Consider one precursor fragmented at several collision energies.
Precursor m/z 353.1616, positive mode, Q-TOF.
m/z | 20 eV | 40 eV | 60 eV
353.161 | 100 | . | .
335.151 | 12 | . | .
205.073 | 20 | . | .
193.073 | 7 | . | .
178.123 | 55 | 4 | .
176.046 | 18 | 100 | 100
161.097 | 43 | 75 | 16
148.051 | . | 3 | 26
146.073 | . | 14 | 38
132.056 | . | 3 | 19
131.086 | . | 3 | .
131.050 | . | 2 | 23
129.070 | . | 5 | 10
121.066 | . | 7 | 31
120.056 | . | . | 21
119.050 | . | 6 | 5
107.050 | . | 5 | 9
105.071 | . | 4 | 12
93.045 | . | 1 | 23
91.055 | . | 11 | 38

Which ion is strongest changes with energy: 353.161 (C19H21N4O3+) at the low end, 176.046 (C8H6N3O2+) at the high end.
{"adduct": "[M+H]+", "fragments": "335.151 C19H19N4O2+, 205.073 C9H9N4O2+, 178.123 C11H16NO+, 176.046 C8H6N3O2+, 161.097 C11H13O+, 148.051 C7H6N3O+, 132.056 C7H6N3+, 131.050 C9H7O+", "formula": "C19H20N4O3", "smiles": "COc1ccccc1C1CCCN1C(=O)c1cnc2c(cnn2C)c1O"}
